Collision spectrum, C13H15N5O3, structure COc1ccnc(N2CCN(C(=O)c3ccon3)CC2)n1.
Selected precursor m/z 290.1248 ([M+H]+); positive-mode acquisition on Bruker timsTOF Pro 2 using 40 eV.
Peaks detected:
peak_mz,Abund (%),annotation
152.0823,100,C7H10N3O+
126.0667,57,C5H8N3O+
109.0400,32,C5H5N2O+
96.0082,26,C4H2NO2+
179.0944,23,C8H11N4O+
178.0982,21,C9H12N3O+
139.0511,16,C6H7N2O2+
221.1042,14,C10H13N4O2+
